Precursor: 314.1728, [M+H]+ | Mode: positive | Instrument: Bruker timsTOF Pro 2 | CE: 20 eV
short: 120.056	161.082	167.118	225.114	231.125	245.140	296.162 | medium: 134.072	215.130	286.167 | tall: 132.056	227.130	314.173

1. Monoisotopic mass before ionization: 313.1651
2. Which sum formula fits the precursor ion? C15H20N7O+
3. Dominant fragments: 245.140 C13H17N4O+; 227.130 C13H15N4+; 215.130 C12H15N4+; 134.072 C7H8N3+; 132.056 C7H6N3+
4. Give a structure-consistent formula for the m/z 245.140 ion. C13H17N4O+
5. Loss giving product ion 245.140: C2H3N3
6. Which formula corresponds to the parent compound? C15H19N7O
7. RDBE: 10
8. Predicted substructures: alcohol; tertiary amine; piperidine; imidazole; pyrimidine
9. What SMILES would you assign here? OC1(Cn2ccnn2)CCCN(Cc2cn3cccnc3n2)C1
10. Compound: 1-({imidazo[1,2-a]pyrimidin-2-yl}methyl)-3-[(1H-1,2,3-triazol-1-yl)methyl]piperidin-3-ol
